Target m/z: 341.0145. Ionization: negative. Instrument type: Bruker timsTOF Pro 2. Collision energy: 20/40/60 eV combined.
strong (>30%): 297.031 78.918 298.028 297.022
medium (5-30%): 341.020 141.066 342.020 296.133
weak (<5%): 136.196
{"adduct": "[M-H]-", "formula": "C13H15BrN2O4", "precursor_ion": "C13H14BrN2O4-", "smiles": "CC(C)C(NC(=O)c1cc(Br)cc(C(=O)O)c1)C(N)=O"}
